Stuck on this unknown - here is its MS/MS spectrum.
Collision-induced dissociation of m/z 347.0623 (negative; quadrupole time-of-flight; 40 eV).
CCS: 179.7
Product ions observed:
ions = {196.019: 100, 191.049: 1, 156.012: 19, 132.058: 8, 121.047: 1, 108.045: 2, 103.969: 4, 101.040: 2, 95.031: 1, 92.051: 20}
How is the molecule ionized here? [M-H]-
Enter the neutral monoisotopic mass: 348.0692
What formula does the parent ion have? C15H12FN4O3S-
Assign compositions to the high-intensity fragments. 156.012 C6H6NO2S-
Fragment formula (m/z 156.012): C6H6NO2S-
If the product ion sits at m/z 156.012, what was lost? C9H6FN3O
Elemental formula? C15H13FN4O3S
What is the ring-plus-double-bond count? 11
Anyone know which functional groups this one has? aniline nitrogen, sulfonamide, benzene ring, pyridine, aryl fluoride
Annotated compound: N-[5-(5-fluoro-2-methylphenyl)-1,3,4-oxadiazol-2-yl]-6-methylpyridine-3-sulfonamide
Candidate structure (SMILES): Cc1ccc(S(=O)(=O)Nc2nnc(-c3cc(F)ccc3C)o2)cn1
